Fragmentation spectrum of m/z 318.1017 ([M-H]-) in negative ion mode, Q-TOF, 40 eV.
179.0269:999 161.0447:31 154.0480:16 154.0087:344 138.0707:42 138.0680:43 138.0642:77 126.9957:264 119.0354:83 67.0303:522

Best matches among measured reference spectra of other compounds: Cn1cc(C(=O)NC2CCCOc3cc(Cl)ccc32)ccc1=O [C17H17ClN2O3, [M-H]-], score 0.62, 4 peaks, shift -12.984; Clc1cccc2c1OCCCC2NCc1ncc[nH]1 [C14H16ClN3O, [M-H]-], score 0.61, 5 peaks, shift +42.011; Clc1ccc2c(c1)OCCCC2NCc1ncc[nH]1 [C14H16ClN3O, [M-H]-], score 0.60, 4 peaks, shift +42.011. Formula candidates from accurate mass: C16H18ClN3O2 (+0.7 ppm), C9H15ClFN9O (+5.5 ppm), C14H14F5N3 (-5.7 ppm), C17H21NOS2 (+7.9 ppm); 56 CHNOPSFCl formulas within 10 ppm. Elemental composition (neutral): C16H18ClN3O2. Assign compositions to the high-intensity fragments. 179.0269 C10H8ClO-; 138.0680 C6H8N3O-; 126.9957 C6H4ClO-; 67.0303 C3H3N2-. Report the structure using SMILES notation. c1cnn(CCC(=O)NC2CCCOc3cc(Cl)ccc32)c1.
